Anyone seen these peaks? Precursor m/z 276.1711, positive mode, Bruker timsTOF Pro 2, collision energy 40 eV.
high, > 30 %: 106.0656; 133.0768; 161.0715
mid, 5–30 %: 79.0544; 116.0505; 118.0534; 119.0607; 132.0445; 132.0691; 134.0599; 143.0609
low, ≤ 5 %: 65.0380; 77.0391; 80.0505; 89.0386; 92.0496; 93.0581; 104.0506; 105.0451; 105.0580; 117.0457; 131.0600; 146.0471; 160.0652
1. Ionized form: [M+H]+
2. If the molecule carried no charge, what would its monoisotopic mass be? 275.1634
3. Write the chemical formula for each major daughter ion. 161.0715 C9H9N2O+; 133.0768 C8H9N2+; 119.0607 C7H7N2+
4. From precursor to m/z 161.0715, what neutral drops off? C6H13NO
5. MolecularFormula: C15H21N3O2
6. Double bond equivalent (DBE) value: 7
7. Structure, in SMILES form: Cc1ccc(-c2n[nH]cc2CNCC2CCCOC2)o1
8. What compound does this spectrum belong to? {[3-(5-methylfuran-2-yl)-1H-pyrazol-4-yl]methyl}[(oxan-3-yl)methyl]amine
